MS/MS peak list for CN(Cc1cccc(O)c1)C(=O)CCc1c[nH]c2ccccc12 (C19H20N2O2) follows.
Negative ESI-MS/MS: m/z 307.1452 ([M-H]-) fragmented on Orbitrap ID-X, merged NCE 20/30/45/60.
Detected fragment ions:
- major: 178.0868; 307.1446
- moderate: 72.0453; 106.0423; 107.0501; 136.0765; 145.0531; 160.0764
